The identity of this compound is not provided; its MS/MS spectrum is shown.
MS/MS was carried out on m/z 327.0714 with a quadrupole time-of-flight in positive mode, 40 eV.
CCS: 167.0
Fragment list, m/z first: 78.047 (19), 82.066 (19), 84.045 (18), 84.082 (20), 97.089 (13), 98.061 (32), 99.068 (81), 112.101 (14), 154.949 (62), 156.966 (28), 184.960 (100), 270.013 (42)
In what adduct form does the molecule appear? [M+H]+. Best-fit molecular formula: C14H19BrN2O2. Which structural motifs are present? amide; secondary amine; benzene ring; piperazine; aryl bromide. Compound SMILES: CC1CN(C(=O)COc2cccc(Br)c2)CC(C)N1.
